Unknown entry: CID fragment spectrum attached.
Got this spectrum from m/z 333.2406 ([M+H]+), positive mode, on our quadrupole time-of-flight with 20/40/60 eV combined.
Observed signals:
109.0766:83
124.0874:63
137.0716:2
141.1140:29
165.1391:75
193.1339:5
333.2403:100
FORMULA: C17H28N6O
SMILES: Cc1nn(CC(C)C)c(C)c1CC(=O)NCCCc1nncn1C
